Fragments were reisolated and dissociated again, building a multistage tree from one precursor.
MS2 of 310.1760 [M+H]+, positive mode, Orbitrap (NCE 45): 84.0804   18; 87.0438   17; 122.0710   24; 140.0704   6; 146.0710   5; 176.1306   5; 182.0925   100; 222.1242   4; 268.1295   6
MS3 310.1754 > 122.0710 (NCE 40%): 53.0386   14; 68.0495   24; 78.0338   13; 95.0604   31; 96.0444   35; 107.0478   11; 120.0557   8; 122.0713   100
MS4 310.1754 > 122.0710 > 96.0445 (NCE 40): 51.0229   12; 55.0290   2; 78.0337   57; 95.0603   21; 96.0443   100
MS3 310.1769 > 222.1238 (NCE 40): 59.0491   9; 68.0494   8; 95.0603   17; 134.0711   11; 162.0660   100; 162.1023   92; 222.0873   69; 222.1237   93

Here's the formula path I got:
C15H24N3O4+ -(C9H16O4)-> C6H8N3+
C15H24N3O4+ -(C4H8O2)-> C11H16N3O2+
Formula: C15H23N3O4. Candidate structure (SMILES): COC(=O)C1CCn2c(nnc2C2(OC(C)C)CCOC2)C1.
